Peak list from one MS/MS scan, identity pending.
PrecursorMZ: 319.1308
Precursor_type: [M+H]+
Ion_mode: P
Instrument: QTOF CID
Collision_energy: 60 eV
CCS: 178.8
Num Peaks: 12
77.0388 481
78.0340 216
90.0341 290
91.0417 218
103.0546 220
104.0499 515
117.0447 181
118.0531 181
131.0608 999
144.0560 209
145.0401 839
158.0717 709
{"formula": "C17H14N6O", "smiles": "O=C(NCc1ccc(-n2cccn2)nc1)c1n[nH]c2ccccc12", "name": "N-{[6-(1H-pyrazol-1-yl)pyridin-3-yl]methyl}-1H-indazole-3-carboxamide"}
